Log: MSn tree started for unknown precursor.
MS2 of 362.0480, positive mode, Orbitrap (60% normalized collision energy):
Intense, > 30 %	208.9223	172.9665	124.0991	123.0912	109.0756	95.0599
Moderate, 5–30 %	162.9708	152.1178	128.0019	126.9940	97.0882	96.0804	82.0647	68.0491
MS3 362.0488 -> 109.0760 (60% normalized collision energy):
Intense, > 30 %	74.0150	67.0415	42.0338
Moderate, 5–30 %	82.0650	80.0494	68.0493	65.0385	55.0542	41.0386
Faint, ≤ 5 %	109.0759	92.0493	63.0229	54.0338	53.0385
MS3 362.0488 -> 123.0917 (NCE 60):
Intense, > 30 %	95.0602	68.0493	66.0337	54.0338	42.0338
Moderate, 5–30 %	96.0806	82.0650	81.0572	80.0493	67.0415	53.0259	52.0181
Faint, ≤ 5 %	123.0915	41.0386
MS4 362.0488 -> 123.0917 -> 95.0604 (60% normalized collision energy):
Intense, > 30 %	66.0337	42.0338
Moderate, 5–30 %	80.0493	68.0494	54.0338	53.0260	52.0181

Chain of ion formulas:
C14H18Cl2N3O2S+ -(C8H9Cl2NO2S)-> C6H9N2+
C14H18Cl2N3O2S+ -(C7H7Cl2NO2S)-> C7H11N2+ -(C2H4)-> C5H7N2+
Q: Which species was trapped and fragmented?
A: [M+H]+
Q: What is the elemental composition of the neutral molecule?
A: C14H17Cl2N3O2S
Q: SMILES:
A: CCn1ncc(CN(C)S(=O)(=O)c2cc(Cl)ccc2Cl)c1C
